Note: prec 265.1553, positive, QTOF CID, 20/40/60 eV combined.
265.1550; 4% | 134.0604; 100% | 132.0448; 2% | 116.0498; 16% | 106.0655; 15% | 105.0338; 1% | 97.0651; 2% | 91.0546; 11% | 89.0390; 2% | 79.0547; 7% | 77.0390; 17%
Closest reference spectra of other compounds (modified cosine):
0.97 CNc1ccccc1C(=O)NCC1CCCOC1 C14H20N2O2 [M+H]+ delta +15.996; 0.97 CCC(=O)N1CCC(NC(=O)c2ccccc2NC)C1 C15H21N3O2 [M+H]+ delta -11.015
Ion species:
[M+H]+
Computed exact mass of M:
264.1474
Identify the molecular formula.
C14H20N2O3
Annotate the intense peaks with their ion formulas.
134.0604 C8H8NO+; 116.0498 C8H6N+; 106.0655 C7H8N+; 91.0546 C7H7+; 77.0390 C6H5+
Annotated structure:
CNc1ccccc1C(=O)NCC1(O)CCOC1C
